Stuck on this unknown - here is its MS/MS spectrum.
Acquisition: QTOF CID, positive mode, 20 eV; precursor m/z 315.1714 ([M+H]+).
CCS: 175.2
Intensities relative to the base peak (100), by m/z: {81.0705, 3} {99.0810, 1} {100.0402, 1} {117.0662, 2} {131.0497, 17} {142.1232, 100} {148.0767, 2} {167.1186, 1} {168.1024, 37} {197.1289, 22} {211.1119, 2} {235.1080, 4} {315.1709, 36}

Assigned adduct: [M+H]+. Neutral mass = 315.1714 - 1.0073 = 314.1641 Da.
36 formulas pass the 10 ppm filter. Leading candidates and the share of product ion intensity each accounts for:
C8H23FN8O2S -2.4 ppm, 95%
C18H22N2O3 +3.4 ppm, 99%
C8H20F2N8O3 +4.7 ppm, 98%
C12H23N6O2P +6.7 ppm, 96%
C11H19FN8O2 +8.4 ppm, 96%
In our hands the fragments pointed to C18H22N2O3: +3.4 ppm, RDBE 9.
Fragment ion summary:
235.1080 C12H15N2O3+, loss of C6H8
197.1289 C10H17N2O2+, loss of C8H6O
168.1024 C9H14NO2+, loss of C9H9NO
142.1232 C8H16NO+, loss of C10H7NO2
131.0497 C9H7O+, loss of C9H16N2O2
Pieces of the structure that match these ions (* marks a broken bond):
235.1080 *OCCN(*)C(=O)NCc1coc2ccccc12
197.1289 *CNC(=O)N1CCOC2(CCCC2)C1
168.1024 *C(=O)N1CCOC2(CCCC2)C1
142.1232 *N1CCOC2(CCCC2)C1
Identified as N-[(1-benzofuran-3-yl)methyl]-6-oxa-9-azaspiro[4.5]decane-9-carboxamide (C18H22N2O3); SMILES: C1CCCC12CN(C(=O)NCc1coc3ccccc13)CCO2
